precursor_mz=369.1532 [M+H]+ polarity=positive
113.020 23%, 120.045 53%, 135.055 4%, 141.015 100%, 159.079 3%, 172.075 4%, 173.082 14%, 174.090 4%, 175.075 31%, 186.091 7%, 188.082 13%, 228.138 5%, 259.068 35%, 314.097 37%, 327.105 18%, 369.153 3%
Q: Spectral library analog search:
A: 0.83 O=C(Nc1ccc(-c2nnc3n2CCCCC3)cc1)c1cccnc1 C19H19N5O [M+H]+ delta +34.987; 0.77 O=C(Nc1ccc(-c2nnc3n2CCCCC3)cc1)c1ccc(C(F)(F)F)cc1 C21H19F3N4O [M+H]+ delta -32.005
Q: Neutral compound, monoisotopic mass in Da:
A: 368.1449
Q: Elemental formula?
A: C20H18F2N4O
Q: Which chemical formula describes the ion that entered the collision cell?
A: C20H19F2N4O+
Q: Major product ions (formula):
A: 314.097 C16H12F2N4O+; 141.015 C7H3F2O+; 120.045 C7H6NO+
Q: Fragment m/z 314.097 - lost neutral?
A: C4H7
Q: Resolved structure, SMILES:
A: O=C(Nc1ccc(-c2nnc3n2CCCCC3)cc1)c1cc(F)cc(F)c1
Q: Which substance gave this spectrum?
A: 3,5-difluoro-N-(4-{5H,6H,7H,8H,9H-[1,2,4]triazolo[4,3-a]azepin-3-yl}phenyl)benzamide
Q: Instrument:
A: Bruker timsTOF Pro 2
Q: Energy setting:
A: 60 eV
Q: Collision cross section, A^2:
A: 195.7
